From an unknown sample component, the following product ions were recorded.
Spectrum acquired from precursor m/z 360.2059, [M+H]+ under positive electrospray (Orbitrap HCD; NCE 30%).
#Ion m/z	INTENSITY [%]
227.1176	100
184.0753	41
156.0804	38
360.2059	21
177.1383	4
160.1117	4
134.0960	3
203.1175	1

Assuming [M+H]+, subtracting the adduct gives 360.2059 - 1.0073 = 359.1986 Da for the neutral.
5 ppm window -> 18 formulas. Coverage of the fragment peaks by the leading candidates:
C18H25F4N3 +0.5 ppm, 6%
C16H22FN9 +1.1 ppm, 26%
C13H23F2N9O -2.1 ppm, 59%
C23H25N3O -3.2 ppm, 100%
C15H27ClFN7 -4.0 ppm, 80%
In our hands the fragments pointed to C23H25N3O: -3.2 ppm, RDBE 13.
Taking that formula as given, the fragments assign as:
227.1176 C14H15N2O+, loss of C9H11N
184.0753 C12H10NO+, loss of C11H16N2
177.1383 C11H17N2+, loss of C12H9NO
160.1117 C11H14N+, loss of C12H12N2O
156.0804 C11H10N+, loss of C12H16N2O
Matched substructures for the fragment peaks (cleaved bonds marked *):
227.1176 *CCNC(=O)Cc1cccn1-c1ccccc1
184.0753 *C(=O)Cc1cccn1-c1ccccc1
177.1383 *NCCN1CCc2ccccc2C1
160.1117 *CCN1CCc2ccccc2C1
Our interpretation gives 2-(1-PHENYL-1H-PYRROL-2-YL)-N-[2-(1,2,3,4-TETRAHYDROISOQUINOLIN-2-YL)ETHYL]ACETAMIDE (C23H25N3O): O=C(Cc1cccn1-c1ccccc1)NCCN1CCc2ccccc2C1
